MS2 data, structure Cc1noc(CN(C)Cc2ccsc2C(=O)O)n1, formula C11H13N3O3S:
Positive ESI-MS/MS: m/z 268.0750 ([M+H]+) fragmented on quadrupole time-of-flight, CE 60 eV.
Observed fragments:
{"peak_list": [[85.0111, 100], [141.0007, 77], [138.9851, 28], [113.0060, 13], [97.0111, 7], [110.9903, 6], [82.9954, 4]]}
CCS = 156.2
